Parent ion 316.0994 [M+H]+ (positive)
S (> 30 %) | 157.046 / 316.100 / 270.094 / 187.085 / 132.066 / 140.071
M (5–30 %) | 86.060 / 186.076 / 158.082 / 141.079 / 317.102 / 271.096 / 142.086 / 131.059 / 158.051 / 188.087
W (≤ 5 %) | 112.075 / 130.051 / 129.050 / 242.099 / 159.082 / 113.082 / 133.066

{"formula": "C14H15F2NO5", "fragments": "270.094 C13H14F2NO3+; 187.085 C8H13NO4+; 157.046 C8H7F2O+; 140.071 C7H10NO2+; 132.066 C5H10NO3+", "smiles": "Fc1ccc(OC(C)C(=O)N2CCOC(C(=O)O)C2)cc1F", "name": "4-[2-(3,4-difluorophenoxy)propanoyl]morpholine-2-carboxylic acid", "instrument": "Bruker timsTOF Pro 2", "collision_energy": "20 eV", "ccs": "166.1"}
